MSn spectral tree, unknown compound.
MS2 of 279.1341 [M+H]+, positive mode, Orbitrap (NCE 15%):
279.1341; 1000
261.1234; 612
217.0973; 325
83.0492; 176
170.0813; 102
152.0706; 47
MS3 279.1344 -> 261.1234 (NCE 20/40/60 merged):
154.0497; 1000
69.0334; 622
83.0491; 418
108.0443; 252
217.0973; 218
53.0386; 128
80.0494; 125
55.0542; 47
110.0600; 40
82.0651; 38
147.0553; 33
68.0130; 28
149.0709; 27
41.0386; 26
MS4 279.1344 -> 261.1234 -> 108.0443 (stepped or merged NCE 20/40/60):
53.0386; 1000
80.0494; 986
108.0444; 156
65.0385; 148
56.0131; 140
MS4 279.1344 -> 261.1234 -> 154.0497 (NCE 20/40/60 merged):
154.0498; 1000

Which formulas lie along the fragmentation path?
C14H19N2O4+ -(H2O)-> C14H17N2O3+ -(C8H11NO2)-> C6H6NO+
C14H19N2O4+ -(H2O)-> C14H17N2O3+ -(C7H9N)-> C7H8NO3+
{"formula": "C14H18N2O4", "smiles": "O=C(O)CC1CCN(C(=O)c2cc(C3CC3)on2)CC1"}
